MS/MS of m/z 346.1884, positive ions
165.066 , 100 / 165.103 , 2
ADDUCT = [M+H]+
FORMULA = C17H23N5O3
FRAGMENTS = 165.066 C8H9N2O2+
SMILES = Cc1nnc(CC2CCC(NC(=O)c3nn4c(c3C)OCCC4)C2)o1
INSTRUMENT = Bruker timsTOF Pro 2
COLLISION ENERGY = 40 eV
CCS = 181.2
